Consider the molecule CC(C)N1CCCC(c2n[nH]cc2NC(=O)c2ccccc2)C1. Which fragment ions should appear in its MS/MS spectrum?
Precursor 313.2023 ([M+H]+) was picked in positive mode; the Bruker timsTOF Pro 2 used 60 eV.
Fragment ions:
70.066:24[C4H8N+] 77.039:806[C6H5+] 105.034:999[C7H5O+] 121.077:26[C7H9N2+] 122.036:95[C5H4N3O+] 161.083:29[C8H9N4+]
Collision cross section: 178.4
